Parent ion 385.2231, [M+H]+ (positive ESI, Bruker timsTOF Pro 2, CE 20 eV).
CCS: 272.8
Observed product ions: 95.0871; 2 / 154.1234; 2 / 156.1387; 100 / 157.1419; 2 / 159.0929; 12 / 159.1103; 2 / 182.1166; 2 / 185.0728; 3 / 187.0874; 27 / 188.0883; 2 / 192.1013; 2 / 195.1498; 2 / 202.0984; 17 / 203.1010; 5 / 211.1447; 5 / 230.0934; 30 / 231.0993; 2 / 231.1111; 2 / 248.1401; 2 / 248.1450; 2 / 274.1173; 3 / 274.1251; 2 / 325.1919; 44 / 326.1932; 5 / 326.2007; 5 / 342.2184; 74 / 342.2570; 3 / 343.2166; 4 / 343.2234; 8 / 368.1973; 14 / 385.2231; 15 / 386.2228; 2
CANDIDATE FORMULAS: C21H28N4O3 (-0.8 ppm), C18H34F2O4S (+3.2 ppm), C16H34FN2O5P (-8.1 ppm), C16H34ClFN4OS (+8.4 ppm); 59 CHNOPSFCl formulas within 10 ppm
FORMULA: C21H28N4O3
FRAGMENTS: 368.1973 C21H26N3O3+; 342.2184 C20H28N3O2+; 325.1919 C20H25N2O2+; 230.0934 C12H12N3O2+; 202.0984 C11H12N3O+; 187.0874 C11H11N2O+; 159.0929 C10H11N2+; 156.1387 C9H18NO+
DIAGNOSTIC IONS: 159.0929 = tryptophan immonium
SMILES: NC(=O)NC(Cc1c[nH]c2ccccc12)C(=O)N1CCOC2(CCCCC2)C1
NAME: [3-(1H-indol-3-yl)-1-{1-oxa-4-azaspiro[5.5]undecan-4-yl}-1-oxopropan-2-yl]urea
